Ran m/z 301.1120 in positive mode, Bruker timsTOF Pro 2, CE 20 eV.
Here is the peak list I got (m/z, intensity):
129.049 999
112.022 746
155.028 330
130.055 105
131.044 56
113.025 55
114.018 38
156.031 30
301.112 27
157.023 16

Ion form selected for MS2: [M+H]+. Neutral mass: 300.1045. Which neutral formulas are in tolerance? C15H16N4OS (+0.8 ppm), C13H18FN2O3P (+2.7 ppm), C17H14F2N2O (-9.0 ppm); 41 CHNOPSFCl formulas within 10 ppm. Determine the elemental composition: C15H16N4OS. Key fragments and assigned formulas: 155.028 C6H7N2OS+, 129.049 C5H9N2S+, 112.022 C5H6NS+. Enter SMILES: c1cc(C#N)ccc1C(C)NC(=O)NCc1nc(C)cs1. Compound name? 1-[1-(4-cyanophenyl)ethyl]-3-[(4-methyl-1,3-thiazol-2-yl)methyl]urea.
